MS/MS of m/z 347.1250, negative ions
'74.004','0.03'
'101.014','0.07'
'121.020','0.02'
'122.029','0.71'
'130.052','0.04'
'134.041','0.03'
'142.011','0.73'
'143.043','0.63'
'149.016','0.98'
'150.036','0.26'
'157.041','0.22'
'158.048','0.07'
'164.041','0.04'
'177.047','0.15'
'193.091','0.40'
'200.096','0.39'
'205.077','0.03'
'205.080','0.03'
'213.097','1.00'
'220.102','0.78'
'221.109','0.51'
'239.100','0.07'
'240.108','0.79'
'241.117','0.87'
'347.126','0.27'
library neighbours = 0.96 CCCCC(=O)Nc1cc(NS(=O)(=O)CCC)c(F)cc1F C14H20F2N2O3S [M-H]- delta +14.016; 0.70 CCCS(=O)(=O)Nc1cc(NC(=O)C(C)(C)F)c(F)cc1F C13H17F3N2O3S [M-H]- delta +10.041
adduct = [M-H]-
formula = C15H22F2N2O3S
fragments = 221.109 C12H14FN2O-, 200.096 C12H12N2O-, 149.016 C7H2FN2O-, 143.043 C6H5F2N2-, 122.029 C3H8NO2S-
name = N-[2,4-difluoro-5-(propane-1-sulfonamido)phenyl]-4-methylpentanamide
smiles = CCCS(=O)(=O)Nc1cc(NC(=O)CCC(C)C)c(F)cc1F
instrument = Bruker timsTOF Pro 2
collision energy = 40 eV
ccs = 179.0
